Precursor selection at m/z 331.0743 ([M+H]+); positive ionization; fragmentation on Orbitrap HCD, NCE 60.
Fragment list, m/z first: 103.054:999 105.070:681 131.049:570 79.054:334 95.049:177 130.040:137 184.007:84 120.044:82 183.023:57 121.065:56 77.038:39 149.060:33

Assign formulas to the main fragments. 131.049 C9H7O+, 105.070 C8H9+, 103.054 C8H7+, 95.049 C6H7O+, 79.054 C6H7+
Peak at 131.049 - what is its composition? C9H7O+
Determine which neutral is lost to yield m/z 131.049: C7H8N2O3S
What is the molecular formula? C16H14N2O4S
What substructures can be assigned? carboxylic acid, nitrile, sulfonamide, benzene ring
Please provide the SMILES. N#Cc1ccccc1S(=O)(=O)NCCc1cccc(C(=O)O)c1
